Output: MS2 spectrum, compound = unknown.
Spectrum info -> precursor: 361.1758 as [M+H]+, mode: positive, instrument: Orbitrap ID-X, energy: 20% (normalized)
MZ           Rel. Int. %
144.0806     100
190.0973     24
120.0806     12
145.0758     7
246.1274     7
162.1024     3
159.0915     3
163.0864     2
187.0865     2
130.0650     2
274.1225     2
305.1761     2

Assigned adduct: [M+H]+. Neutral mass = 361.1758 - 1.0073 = 360.1685 Da.
At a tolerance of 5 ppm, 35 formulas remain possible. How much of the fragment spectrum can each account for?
C12H24N8O3S -1.9 ppm, 92%
C13H25N6O4P +2.9 ppm, 92%
C20H20N6O -3.7 ppm, 100%
C12H21FN8O4 +4.3 ppm, 92%
C12H22ClFN10 -4.5 ppm, 93%
Preferred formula C20H20N6O -- -3.7 ppm, RDBE 14, strongest fragment support.
Going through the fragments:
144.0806 C10H10N+, loss of C10H11N5O
120.0806 C8H10N+, loss of C12H11N5O
Cleavage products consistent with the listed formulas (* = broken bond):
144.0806 *CCc1c[nH]c2ccccc12
We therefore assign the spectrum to O=C(NCCc1c[nH]c2ccccc12)C(Cn1cnnn1)c1ccccc1, a compound of formula C20H20N6O.
